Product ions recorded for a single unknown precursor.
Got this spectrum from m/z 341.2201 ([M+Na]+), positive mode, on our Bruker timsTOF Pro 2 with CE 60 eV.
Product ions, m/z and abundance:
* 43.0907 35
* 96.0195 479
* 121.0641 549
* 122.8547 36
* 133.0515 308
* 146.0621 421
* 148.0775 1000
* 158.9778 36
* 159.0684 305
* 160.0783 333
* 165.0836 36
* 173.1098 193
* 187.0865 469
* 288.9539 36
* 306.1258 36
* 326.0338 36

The [M+Na]+ assignment implies a neutral mass of 341.2201 - 22.9892 = 318.2309 Da.
9 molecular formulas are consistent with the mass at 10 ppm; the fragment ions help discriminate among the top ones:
C19H30N2O2 +0.5 ppm, 94%
C16H31FN2O3 -3.1 ppm, 38%
C14H31ClN6 +3.2 ppm, 59%
C17H35O3P -4.7 ppm, 40%
C15H26N8 +8.9 ppm, 94%
Fragment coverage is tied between C19H30N2O2 and C15H26N8; the assignment is C19H30N2O2 (+0.5 ppm, RDBE 6).
Identify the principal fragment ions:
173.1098 C11H13N2+, loss of C8H17NaO2
160.0783 C10H10NO+, loss of C9H20NNaO
159.0684 C10H9NO+, loss of C9H21NNaO
148.0775 C9H10NO+, loss of C10H20NNaO
146.0621 C9H8NO+, loss of C10H22NNaO
Answer: C19H30N2O2, NC(=O)C1C2CCCC2CN1C(=O)C1CCC2CCCCC2C1
